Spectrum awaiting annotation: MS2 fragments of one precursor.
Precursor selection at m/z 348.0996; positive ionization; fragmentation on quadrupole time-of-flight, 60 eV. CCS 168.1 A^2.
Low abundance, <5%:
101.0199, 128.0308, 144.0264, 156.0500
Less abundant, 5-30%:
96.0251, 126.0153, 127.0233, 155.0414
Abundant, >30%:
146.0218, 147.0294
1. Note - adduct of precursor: [M+H]+
2. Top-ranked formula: C14H16F3N3O2S
3. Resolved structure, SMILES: CC(C1CC1)N(CCC#N)S(=O)(=O)c1ccc(C(F)(F)F)nc1
4. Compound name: N-(2-cyanoethyl)-N-(1-cyclopropylethyl)-6-(trifluoromethyl)pyridine-3-sulfonamide
